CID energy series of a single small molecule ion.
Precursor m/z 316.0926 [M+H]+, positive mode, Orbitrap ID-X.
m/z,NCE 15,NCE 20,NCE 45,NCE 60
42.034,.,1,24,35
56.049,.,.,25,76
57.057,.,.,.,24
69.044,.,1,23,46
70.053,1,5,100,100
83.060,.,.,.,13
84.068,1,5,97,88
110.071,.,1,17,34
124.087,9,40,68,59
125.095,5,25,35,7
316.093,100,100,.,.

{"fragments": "124.087 C6H10N3+, 110.071 C5H8N3+, 83.060 C4H7N2+", "formula": "C13H15F2N3O2S", "name": "N-(3-ethyl-1-methyl-1H-pyrazol-4-yl)-2,4-difluoro-5-methylbenzene-1-sulfonamide", "smiles": "CCc1nn(C)cc1NS(=O)(=O)c1cc(C)c(F)cc1F"}
